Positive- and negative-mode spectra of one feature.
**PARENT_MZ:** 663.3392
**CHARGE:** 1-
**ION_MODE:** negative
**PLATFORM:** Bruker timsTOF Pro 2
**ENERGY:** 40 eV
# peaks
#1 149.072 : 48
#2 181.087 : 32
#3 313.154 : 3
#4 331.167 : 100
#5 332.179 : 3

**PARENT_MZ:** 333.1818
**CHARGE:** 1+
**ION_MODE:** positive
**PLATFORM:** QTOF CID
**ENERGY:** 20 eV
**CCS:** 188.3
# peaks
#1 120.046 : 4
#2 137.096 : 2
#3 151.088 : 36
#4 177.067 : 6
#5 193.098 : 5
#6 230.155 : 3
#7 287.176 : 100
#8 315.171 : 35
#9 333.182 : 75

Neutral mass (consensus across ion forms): 332.1732 from 663.3392 as [2M-H]-; 332.1745 from 333.1818 as [M+H]+
Question: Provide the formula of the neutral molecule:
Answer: C18H24N2O4
Question: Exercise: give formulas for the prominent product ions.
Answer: from the [2M-H]- precursor, 331.167 C18H23N2O4-, 313.154 C18H21N2O3-, 181.087 C10H13O3-, 149.072 C8H9N2O-
Question: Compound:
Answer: 1-({[4-(methylcarbamoyl)phenyl]carbamoyl}methyl)cycloheptane-1-carboxylic acid
Question: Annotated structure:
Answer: CNC(=O)c1ccc(NC(=O)CC2(C(=O)O)CCCCCC2)cc1
